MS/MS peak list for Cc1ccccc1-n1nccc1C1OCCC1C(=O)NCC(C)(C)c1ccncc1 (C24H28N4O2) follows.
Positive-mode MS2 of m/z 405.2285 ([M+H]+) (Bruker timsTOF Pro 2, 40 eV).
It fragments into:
106.066 11
118.066 3
119.074 2
120.081 3
121.090 28
134.098 16
169.077 7
177.103 40
183.092 3
184.112 2
187.087 2
196.100 2
199.124 9
211.124 12
229.134 100
255.114 6
Ion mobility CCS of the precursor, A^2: 191.5
